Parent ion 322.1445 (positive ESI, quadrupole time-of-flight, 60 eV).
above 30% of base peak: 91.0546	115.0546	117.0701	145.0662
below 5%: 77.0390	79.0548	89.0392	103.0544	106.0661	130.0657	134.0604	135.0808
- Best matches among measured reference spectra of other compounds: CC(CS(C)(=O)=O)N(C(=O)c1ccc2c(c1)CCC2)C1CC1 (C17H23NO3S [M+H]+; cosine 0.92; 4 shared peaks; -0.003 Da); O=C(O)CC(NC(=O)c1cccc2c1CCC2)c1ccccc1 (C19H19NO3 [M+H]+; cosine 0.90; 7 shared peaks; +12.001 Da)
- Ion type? [M+H]+
- Identify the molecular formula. C20H19NO3
- Molecular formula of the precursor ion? C20H20NO3+
- Write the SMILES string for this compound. O=C(Nc1ccc(C2CC2C(=O)O)cc1)c1ccc2c(c1)CCC2
